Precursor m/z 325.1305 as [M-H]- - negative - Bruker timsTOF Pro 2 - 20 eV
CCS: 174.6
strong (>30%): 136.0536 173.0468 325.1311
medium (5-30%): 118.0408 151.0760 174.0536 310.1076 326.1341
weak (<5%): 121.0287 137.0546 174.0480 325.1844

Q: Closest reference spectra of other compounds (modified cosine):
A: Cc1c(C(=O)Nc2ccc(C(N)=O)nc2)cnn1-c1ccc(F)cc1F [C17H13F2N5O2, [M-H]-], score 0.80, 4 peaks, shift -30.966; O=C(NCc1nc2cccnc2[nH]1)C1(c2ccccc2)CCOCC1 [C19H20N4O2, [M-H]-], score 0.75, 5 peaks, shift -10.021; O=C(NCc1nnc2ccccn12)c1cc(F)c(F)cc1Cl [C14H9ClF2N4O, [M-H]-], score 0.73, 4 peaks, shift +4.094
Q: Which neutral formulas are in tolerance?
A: C9H19F5N4O3 (+0.1 ppm), C17H18N4O3 (-0.3 ppm), C14H27FO3S2 (-2.4 ppm), C17H21ClF2N2 (+5.0 ppm), C13H22N6S2 (+9.3 ppm); 45 CHNOPSFCl formulas within 10 ppm
Q: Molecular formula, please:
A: C17H18N4O3
Q: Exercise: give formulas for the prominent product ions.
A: 310.1076 C16H14N4O3-, 173.0468 C8H5N4O-, 151.0760 C9H11O2-, 121.0287 C7H5O2-, 118.0408 C6H4N3-
Q: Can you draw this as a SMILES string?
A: COc1ccc(CC(=O)NCc2nnc3ccccn23)cc1OC
